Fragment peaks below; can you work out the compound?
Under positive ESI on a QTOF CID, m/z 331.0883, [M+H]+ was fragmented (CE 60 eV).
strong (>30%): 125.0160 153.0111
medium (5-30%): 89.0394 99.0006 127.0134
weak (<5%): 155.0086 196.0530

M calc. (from [M+H]+): 331.0883 - 1.0073 = 330.0810 Da
Formula: C14H19ClN2O3S, +1.6 ppm, RDBE 6 (one of 84 candidates at 10 ppm).
Peak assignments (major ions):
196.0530 C10H11ClNO+, loss of C4H9NO2S
153.0111 C6H5N2OS+, loss of C8H15ClO2
125.0160 C7H6Cl+, loss of C7H14N2O3S; chlorobenzyl
89.0394 C7H5+, loss of C7H15ClN2O3S
Fragments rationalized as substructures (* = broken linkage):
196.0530 *CCNC(=O)c1cccc(Cl)c1C
125.0160 *c1cccc(Cl)c1C
89.0394 *c1cccc(*)c1C
The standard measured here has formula C14H19ClN2O3S and structure C(CN1CCS(=O)(=O)CC1)NC(=O)c1cccc(Cl)c1C.
